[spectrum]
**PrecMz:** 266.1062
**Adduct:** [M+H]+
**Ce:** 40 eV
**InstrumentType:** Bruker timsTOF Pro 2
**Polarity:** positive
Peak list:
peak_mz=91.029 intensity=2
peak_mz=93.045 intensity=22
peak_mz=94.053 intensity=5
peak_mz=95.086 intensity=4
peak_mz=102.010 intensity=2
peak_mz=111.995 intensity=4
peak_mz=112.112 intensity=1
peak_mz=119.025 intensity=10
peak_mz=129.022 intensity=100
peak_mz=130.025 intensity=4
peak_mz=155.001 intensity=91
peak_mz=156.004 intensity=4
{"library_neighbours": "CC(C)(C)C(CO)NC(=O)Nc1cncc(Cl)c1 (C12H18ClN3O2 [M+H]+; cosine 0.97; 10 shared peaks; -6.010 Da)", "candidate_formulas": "C13H16ClN3O (+2.8 ppm), C9H20N3O2PS (-9.3 ppm), C16H12FN3 (-9.8 ppm), C10H20ClN3OS (-9.9 ppm); 20 CHNOPSFCl formulas within 10 ppm", "formula": "C13H16ClN3O", "precursor_ion": "C13H17ClN3O+", "smiles": "O=C(Nc1cncc(Cl)c1)NC12CCC(CC1)C2"}
